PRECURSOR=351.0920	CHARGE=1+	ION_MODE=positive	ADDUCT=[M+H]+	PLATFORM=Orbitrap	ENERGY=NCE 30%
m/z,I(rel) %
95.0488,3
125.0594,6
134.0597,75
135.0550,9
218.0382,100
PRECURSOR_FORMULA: C18H15N4O2S+
For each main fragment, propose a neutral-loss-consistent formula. 218.0382 C10H8N3OS+, 134.0597 C8H8NO+
Give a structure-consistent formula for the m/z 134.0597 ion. C8H8NO+
Lost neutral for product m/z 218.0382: C8H7NO
Which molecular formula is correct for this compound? C18H14N4O2S
rdbe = 14
Key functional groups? methoxy, thioether, benzene ring, furan
Candidate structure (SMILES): O(C)c1ccc(C2Nn3c(nnc3-c3cc4ccccc4o3)S2)cc1
Give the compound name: 4-[3-(1-benzofuran-2-yl)-5,6-dihydro[1,2,4]triazolo[3,4-b][1,3,4]thiadiazol-6-yl]phenyl methyl ether
